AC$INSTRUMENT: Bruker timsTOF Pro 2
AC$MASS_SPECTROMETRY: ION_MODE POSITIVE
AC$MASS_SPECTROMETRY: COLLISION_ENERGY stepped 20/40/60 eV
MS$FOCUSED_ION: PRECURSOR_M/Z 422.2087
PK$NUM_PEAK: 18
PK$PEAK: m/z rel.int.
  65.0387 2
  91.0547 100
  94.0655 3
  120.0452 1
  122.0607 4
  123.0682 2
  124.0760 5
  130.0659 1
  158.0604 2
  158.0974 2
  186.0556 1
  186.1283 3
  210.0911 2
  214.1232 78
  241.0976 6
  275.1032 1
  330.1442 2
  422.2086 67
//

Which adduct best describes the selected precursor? [M+H]+
From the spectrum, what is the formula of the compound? C24H27N3O4
Note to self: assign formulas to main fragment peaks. 241.0976 C14H13N2O2+; 214.1232 C14H16NO+; 91.0547 C7H7+
Which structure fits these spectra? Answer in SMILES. c1ccc(C(=O)NCC(=O)OC)cc1NC(=O)C1C2CC1CN(Cc1ccccc1)C2
